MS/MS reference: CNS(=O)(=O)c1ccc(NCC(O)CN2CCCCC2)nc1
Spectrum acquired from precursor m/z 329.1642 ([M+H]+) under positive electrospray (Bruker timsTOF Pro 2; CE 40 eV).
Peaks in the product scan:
mass = 98.097, ab = 0.59, assignment = C6H12N+ / mass = 124.112, ab = 0.20, assignment = C8H14N+ / mass = 132.068, ab = 0.08, assignment = C8H8N2+ / mass = 142.123, ab = 0.11, assignment = C8H16NO+ / mass = 150.079, ab = 0.13, assignment = C8H10N2O+ / mass = 167.082, ab = 0.08 / mass = 171.022, ab = 0.06, assignment = C6H7N2O2S+ / mass = 200.050, ab = 0.65, assignment = C7H10N3O2S+ / mass = 214.064, ab = 0.04, assignment = C8H12N3O2S+ / mass = 226.065, ab = 0.20, assignment = C9H12N3O2S+ / mass = 244.075, ab = 1.00, assignment = C9H14N3O3S+ / mass = 246.072, ab = 0.07
CCS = 178.5
